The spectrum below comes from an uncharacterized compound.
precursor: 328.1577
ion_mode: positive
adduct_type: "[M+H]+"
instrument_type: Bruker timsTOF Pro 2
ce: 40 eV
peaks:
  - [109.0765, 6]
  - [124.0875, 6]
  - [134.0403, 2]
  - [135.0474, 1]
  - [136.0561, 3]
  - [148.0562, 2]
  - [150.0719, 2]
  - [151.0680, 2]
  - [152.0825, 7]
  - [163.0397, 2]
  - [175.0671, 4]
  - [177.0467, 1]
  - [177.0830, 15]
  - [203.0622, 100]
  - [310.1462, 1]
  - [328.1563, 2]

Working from [M+H]+: M = 328.1577 - 1.0073 = 327.1504 Da.
For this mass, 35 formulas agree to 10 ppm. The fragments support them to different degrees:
C16H25NO4S 0.0 ppm, 76%
C9H20ClF2N9 +1.8 ppm, 90%
C17H18FN5O +2.7 ppm, 97%
C10H26N5O3PS +3.1 ppm, 83%
C9H22FN7O3S +4.7 ppm, 77%
For C17H18FN5O, m/z 310.1462 corresponds to C17H17FN5+; C9H20ClF2N9 offers no such fragment.
With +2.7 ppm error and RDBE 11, C17H18FN5O fits the fragments better than the alternatives.
Can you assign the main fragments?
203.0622 C11H8FN2O+, loss of C6H11N3
177.0830 C10H10FN2+, loss of C7H9N3O
175.0671 C10H8FN2+, loss of C7H11N3O
152.0825 C7H10N3O+, loss of C10H9FN2
109.0765 C6H9N2+, loss of C11H10FN3O
Explained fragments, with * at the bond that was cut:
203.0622 *C(=O)c1cnn(-c2ccc(F)cc2)c1C
177.0830 *c1cnn(-c2ccc(F)cc2)c1C
175.0671 *c1cnn(-c2ccc(F)cc2)c1C
152.0825 *C(=O)Nc1c(C)nn(C)c1C
All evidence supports C17H18FN5O with the connectivity Cc1nn(C)c(C)c1NC(=O)c1cnn(-c2ccc(F)cc2)c1C.
